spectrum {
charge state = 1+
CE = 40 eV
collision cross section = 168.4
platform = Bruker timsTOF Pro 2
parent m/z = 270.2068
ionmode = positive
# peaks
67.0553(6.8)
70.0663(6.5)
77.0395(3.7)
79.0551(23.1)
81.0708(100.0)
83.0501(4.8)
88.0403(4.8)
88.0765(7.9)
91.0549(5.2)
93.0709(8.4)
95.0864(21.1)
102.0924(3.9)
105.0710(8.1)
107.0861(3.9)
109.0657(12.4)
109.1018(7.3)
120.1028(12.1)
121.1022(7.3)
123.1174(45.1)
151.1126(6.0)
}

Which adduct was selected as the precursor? [M+H]+. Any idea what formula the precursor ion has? C15H28NO3+. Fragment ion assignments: 123.1174 C9H15+; 81.0708 C6H9+; 79.0551 C6H7+. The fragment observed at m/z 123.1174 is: C9H15+. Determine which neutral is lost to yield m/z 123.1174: C6H13NO3. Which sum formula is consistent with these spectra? C15H27NO3. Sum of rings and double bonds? 3. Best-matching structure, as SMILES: C(O)(COC)CN(C)C(=O)C1C(C=C(C)C)C1(C)C.
